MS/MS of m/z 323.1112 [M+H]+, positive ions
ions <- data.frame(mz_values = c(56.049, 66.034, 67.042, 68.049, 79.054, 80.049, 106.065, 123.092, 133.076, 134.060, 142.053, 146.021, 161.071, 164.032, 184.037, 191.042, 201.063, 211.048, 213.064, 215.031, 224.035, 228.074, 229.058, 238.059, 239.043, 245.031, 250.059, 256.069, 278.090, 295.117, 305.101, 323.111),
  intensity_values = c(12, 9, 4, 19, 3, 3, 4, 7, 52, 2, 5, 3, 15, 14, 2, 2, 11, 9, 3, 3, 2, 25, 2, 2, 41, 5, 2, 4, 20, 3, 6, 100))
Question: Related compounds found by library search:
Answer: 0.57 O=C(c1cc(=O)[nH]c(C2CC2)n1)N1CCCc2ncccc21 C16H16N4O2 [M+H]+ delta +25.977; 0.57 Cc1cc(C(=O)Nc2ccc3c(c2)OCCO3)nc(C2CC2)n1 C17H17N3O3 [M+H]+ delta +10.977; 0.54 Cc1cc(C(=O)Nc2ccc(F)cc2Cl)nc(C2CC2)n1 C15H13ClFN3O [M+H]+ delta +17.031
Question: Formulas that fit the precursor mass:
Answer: C15H13F3N4O (-0.7 ppm), C18H12F2N4 (+2.9 ppm), C12H19F5O2S (+4.1 ppm); 33 CHNOPSFCl formulas within 5 ppm
Question: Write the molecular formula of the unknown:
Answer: C15H13F3N4O
Question: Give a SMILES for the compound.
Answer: O=c1[nH]c(C2CC2)nc2c1CN(c1ccc(C(F)(F)F)cn1)C2
Question: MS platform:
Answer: Orbitrap ID-X, MSn scans merged into one pseudo-MS2
Question: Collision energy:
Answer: NCE 20/40/45/60 merged
